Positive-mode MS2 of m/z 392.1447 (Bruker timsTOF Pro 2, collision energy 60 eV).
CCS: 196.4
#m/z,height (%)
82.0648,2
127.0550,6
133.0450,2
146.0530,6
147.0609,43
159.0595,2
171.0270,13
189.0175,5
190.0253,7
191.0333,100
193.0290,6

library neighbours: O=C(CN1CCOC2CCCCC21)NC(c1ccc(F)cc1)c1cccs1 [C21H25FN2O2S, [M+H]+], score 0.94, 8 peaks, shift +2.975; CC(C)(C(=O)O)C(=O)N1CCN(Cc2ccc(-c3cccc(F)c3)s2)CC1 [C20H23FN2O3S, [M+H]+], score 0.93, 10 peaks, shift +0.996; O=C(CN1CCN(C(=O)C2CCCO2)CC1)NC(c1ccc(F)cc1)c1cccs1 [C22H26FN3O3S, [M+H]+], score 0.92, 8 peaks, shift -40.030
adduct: [M+H]+
candidate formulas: C19H22FN3O3S (+2.1 ppm), C13H31Cl2N5S2 (-6.1 ppm), C13H21N5O9 (+8.9 ppm); 121 CHNOPSFCl formulas within 10 ppm
formula: C19H22FN3O3S
fragments: 191.0333 C11H8FS+, 189.0175 C11H6FS+
groups: amide; tertiary amine; benzene ring; pyrrolidine; thiophene; aryl fluoride
smiles: s1cccc1C(NC(=O)CN1CCC(OCC(N)=O)C1)c1ccc(F)cc1
name: 2-[3-(carbamoylmethoxy)pyrrolidin-1-yl]-N-[(4-fluorophenyl)(thiophen-2-yl)methyl]acetamide
